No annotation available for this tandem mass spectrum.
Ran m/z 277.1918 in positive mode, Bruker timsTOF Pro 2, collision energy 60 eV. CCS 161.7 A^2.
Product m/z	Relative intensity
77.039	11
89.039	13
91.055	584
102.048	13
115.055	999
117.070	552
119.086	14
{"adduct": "[M+H]+", "neutral_mass": "276.1838", "precursor_ion": "C16H25N2O2+", "fragments": "117.070 C9H9+, 115.055 C9H7+, 91.055 C7H7+", "diagnostic_ions": "91.055 = benzyl/tropylium", "formula": "C16H24N2O2", "rdbe": "6", "groups": "primary amine; tertiary amine; benzene ring", "smiles": "NCC1CN(Cc2cccc3c2CCOC3)CCCO1"}
